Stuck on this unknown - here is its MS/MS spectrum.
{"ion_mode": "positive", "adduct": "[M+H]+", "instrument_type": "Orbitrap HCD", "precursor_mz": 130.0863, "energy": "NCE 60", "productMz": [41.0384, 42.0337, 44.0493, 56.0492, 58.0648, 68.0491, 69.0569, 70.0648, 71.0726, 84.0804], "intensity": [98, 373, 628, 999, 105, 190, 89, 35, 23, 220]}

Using [M+H]+, the arithmetic 130.0863 - 1.0073 gives 129.0790 Da for M.
No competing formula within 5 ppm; C6H11NO2 fits at +0.3 ppm with RDBE 2.
Explaining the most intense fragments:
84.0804 C5H10N+, loss of formic acid (or H2O + CO) (CH2O2)
68.0491 C4H6N+, loss of C2H6O2
56.0492 C3H6N+, loss of C3H6O2 (methyl acetate or propionic acid)
44.0493 C2H6N+, loss of C4H6O2
42.0337 C2H4N+, loss of C4H8O2
Matched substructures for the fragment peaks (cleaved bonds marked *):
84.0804 *C1(N(C)C)CC1
Spectrum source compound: CN(C)C1(C(=O)O)CC1, C6H11NO2.
So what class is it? Organic acids and derivatives / Carboxylic acids and derivatives
